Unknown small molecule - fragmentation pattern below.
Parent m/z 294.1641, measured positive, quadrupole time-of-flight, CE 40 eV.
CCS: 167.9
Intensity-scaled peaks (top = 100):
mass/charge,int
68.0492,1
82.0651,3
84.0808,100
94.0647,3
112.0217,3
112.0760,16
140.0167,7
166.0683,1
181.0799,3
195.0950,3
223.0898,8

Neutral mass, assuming [M+H]+: 294.1641 - 1.0073 = 293.1568 Da.
10 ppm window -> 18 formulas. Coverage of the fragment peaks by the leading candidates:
C15H23N3OS +2.2 ppm, 98%
C14H25ClFNO2 +3.5 ppm, 90%
C13H25FNO3P +4.1 ppm, 90%
C15H23N3OS explains m/z 112.0217 as C5H6NS+, a fragment for which C14H25ClFNO2 has no subformula.
Consensus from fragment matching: C15H23N3OS (+2.2 ppm error, RDBE 6).
Interpretation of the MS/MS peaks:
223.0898 C11H15N2OS+, loss of C4H9N
195.0950 C10H15N2S+, loss of C5H9NO
112.0760 C6H10NO+, loss of C9H14N2S
112.0217 C5H6NS+, loss of C10H18N2O
94.0647 C6H8N+, loss of C9H16N2OS
84.0808 C5H10N+, loss of C10H14N2OS; tetrahydropyridinium (piperidine type)
82.0651 C5H8N+, loss of C10H16N2OS
Fragment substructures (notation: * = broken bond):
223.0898 *CC(=O)N1CCCCC1c1nc(C)cs1
112.0760 *C(=O)CN(C)C1CC1
112.0217 *C(*)c1nc(C)cs1
84.0808 *CN(C)C1CC1
Formula C15H23N3OS - structure Cc1csc(C2CCCCN2C(=O)CN(C)C2CC2)n1.
